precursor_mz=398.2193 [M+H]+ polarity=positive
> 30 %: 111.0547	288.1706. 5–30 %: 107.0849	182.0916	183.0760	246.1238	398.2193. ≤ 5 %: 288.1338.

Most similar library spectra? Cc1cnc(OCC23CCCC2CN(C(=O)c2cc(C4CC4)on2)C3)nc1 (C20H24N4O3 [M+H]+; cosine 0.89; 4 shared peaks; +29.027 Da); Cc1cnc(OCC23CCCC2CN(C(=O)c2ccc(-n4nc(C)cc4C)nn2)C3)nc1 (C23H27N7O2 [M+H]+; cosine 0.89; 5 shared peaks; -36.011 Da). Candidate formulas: C13H29ClFN9O2 (+0.9 ppm), C21H27N5O3 (+1.6 ppm), C15H28N9O2P (+4.2 ppm), C20H31NO7 (+5.0 ppm); 30 CHNOPSFCl formulas within 5 ppm. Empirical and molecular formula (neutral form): C21H27N5O3. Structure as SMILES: Cc1cnc(OCC23CCCC2CN(C(=O)c2ccc(=O)n(C(C)C)n2)C3)nc1. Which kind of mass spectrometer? Orbitrap ID-X. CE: NCE 20%.
